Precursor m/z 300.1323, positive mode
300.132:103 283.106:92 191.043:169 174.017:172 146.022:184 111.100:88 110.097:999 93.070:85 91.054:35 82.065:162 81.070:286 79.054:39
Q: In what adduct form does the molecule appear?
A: [M+H]+
Q: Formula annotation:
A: C14H16F3N3O
Q: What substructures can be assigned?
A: amide; secondary amine; pyridine; pyrrolidine; trifluoromethyl
Q: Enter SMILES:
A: O=C(NC12CCCC1NCC2)c1cc(C(F)(F)F)ccn1
Q: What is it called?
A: N-{octahydrocyclopenta[b]pyrrol-3a-yl}-4-(trifluoromethyl)pyridine-2-carboxamide
Q: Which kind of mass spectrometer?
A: Bruker timsTOF Pro 2
Q: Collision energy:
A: 40 eV
Q: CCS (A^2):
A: 168.3
